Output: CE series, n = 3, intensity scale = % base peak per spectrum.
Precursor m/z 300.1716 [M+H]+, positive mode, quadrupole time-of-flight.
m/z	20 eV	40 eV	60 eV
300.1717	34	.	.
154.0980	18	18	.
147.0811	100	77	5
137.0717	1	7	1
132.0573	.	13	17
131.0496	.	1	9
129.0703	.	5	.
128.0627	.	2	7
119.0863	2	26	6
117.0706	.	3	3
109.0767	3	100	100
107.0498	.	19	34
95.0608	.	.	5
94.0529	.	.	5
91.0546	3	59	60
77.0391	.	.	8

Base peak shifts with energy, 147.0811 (C10H11O+) first, then 109.0767 (C6H9N2+) at the top of the ramp.
Q: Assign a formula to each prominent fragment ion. 154.0980 C7H12N3O+; 147.0811 C10H11O+; 132.0573 C7H6N3+; 119.0863 C9H11+; 109.0767 C6H9N2+; 107.0498 C7H7O+; 91.0546 C7H7+
Composition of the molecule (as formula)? C17H21N3O2
Give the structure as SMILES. CC(C(=O)NC1CCCOc2ccccc21)c1ccnn1C
